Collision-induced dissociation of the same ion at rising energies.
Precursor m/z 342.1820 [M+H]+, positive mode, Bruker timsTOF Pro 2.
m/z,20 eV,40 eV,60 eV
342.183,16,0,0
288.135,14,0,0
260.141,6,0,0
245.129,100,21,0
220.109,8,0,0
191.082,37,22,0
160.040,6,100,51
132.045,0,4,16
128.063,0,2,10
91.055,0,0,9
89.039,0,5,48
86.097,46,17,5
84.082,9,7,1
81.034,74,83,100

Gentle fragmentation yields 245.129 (C14H17N2O2+) as the main ion, while stronger fragmentation makes 81.034 (C5H5O+) the main ion.
1. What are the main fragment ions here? 288.135 C15H18N3O3+, 245.129 C14H17N2O2+, 191.082 C10H11N2O2+, 160.040 C9H6NO2+, 132.045 C8H6NO+, 89.039 C7H5+, 86.097 C5H12N+, 81.034 C5H5O+
2. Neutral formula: C19H23N3O3
3. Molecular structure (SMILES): CN(C(=O)NCc1cccc(C(=O)NCc2ccco2)c1)C1CCC1
4. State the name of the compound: 3-({[cyclobutyl(methyl)carbamoyl]amino}methyl)-N-[(furan-2-yl)methyl]benzamide
